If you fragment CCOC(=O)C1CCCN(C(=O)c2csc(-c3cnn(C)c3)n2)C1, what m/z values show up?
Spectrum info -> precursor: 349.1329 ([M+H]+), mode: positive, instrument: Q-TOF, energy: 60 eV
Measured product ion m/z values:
**+++ over 30%** 120.0564; 164.0284
**++ 5 to 30%** 192.0234; 137.0174; 132.0567
**+ up to 5%** 93.0461
Ion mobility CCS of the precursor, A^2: 180.5
